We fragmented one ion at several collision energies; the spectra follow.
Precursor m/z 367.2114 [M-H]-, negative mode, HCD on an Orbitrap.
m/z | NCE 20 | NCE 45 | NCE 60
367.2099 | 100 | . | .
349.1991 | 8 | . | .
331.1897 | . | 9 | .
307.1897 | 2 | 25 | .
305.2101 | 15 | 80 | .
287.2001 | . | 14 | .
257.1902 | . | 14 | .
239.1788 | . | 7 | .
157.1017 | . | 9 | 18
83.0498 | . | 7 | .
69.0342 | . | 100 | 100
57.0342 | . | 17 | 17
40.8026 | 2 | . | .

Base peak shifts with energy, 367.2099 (C20H31O6-) first, then 69.0342 (C4H5O-) at the top of the ramp.
Q: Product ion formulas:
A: 307.1897 C18H27O4-; 305.2101 C19H29O3-; 287.2001 C19H27O2-; 257.1902 C18H25O-; 157.1017 C12H13-; 69.0342 C4H5O-; 57.0342 C3H5O-
Q: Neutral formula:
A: C20H32O6
Q: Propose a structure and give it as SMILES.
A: C=C1CCC2C(C)(CO)C(O)CCC2(C)C1CC=C(C(=O)O)C(O)CO
